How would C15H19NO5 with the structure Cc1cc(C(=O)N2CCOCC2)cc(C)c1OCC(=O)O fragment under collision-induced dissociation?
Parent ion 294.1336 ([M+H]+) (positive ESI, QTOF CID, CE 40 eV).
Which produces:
91.0548 7
114.0562 5
120.0577 14
121.0650 10
137.0608 12
148.0524 16
149.0605 100
207.0661 79
